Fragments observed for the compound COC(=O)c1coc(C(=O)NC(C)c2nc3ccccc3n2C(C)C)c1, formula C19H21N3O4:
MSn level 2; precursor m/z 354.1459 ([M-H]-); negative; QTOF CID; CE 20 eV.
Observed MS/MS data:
{"peakList": [[354.1476, 999], [125.0237, 338], [185.0586, 332], [159.0924, 122], [117.0455, 75], [312.0999, 70], [228.1165, 40]]}
Ion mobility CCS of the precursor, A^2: 193.0
